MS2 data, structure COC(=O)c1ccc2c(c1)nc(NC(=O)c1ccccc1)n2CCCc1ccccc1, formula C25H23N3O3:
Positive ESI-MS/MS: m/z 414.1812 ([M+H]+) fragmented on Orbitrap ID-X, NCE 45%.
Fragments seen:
301.0303 [4]; 105.0333 [100]; 98.0962 [9]; 95.0489 [7]; 91.0540 [4]; 81.0697 [4]
